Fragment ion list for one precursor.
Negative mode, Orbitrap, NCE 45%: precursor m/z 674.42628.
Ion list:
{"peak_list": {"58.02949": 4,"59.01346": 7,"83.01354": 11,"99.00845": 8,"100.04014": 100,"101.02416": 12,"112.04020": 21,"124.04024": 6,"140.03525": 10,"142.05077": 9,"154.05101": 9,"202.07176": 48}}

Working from [M-H]-: M = 674.42628 + 1.0073 = 675.4336 Da.
Only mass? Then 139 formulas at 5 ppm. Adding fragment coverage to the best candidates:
C37H56F3N5O3 0.0 ppm, 100%
C32H62N5O8P -0.1 ppm, 100%
C38H61NO9 -1.6 ppm, 100%
Fragment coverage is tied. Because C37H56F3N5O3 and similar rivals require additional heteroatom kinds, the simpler C38H61NO9 is chosen (-1.6 ppm; RDBE 9).
Main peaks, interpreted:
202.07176 C8H12NO5-, loss of C30H48O4
142.05077 C6H8NO3-, loss of C32H52O6
140.03525 C6H6NO3-, loss of C32H54O6
112.04020 C5H6NO2-, loss of C33H54O7
101.02416 C4H5O3-, loss of C34H55NO6
100.04014 C4H6NO2-, loss of C34H54O7
83.01354 C4H3O2-, loss of C34H57NO7
Product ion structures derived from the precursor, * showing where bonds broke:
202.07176 *C1OC(CO)C(O)C(O)C1NC(C)=O
101.02416 *C(O)C(O)C(*)CO
100.04014 *C(O)C(*)NC(C)=O
How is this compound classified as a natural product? Terpenoids; Triterpenoids; Oleanane triterpenoids
Organism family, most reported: Fabaceae
The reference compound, CC(=O)NC1C(OC2CCC3(C)C(CCC4(C)C3CC=C3C5CC(C)(C)CCC5(C(=O)O)C(O)CC34C)C2(C)C)OC(CO)C(O)C1O, has the formula C38H61NO9.
